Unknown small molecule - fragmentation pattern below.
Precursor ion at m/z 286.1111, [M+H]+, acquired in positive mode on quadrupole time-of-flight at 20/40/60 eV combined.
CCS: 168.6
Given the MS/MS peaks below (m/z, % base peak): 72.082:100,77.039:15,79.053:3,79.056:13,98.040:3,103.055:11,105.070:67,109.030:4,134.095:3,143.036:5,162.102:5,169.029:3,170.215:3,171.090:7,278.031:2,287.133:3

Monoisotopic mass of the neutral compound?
285.1035
Give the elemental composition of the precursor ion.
C13H20NO4S+
Interpret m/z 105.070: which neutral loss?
C5H11NO4S
Telltale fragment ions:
77.039 = phenyl
What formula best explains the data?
C13H19NO4S
Which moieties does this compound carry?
carboxylic acid, sulfonamide, benzene ring
Please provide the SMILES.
O=S(=O)(c1ccccc1CC)N(CC)C(C)C(=O)O
